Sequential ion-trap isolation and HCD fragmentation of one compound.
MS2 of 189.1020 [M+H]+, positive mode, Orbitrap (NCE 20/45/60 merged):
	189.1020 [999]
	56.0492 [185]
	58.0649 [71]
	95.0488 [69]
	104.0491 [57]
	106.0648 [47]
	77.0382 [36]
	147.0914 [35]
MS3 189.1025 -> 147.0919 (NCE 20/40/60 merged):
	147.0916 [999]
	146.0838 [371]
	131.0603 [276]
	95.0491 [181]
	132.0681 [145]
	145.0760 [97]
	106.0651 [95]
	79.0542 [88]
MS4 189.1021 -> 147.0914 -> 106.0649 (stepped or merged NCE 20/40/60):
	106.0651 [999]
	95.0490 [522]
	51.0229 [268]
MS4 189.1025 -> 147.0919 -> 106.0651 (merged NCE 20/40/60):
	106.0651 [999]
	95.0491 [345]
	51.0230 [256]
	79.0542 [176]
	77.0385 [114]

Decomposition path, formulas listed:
C11H13N2O+ -(C2H2O)-> C9H11N2+ -(C2H3N)-> C7H8N+
C11H13N2O+ -(C2H2O)-> C9H11N2+ -(C2H3N)-> C7H8N+
1. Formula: C11H12N2O
2. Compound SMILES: Cc1cc(=O)n(-c2ccccc2)n1C
3. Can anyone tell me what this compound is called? antipyrine
